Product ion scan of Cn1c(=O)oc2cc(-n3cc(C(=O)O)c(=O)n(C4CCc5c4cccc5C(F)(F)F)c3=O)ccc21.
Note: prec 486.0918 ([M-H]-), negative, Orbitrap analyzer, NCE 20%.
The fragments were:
215.0457|100%; 442.1018|8% <C22H15F3N3O4->
